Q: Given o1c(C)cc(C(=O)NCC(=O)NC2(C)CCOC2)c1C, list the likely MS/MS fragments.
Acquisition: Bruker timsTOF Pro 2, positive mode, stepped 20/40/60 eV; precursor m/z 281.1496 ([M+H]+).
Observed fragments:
81.0340 46
102.0917 31
123.0450 999
152.0714 63
179.0821 21
180.0661 212
281.1499 47
Ion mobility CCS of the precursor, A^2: 167.8
